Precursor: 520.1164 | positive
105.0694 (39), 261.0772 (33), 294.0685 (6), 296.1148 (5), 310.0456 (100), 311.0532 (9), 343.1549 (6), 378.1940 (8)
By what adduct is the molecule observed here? [M+H]+. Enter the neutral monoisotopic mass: 519.1093. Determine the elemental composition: C29H26ClNO2S2. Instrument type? Orbitrap ID-X. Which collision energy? NCE 45.
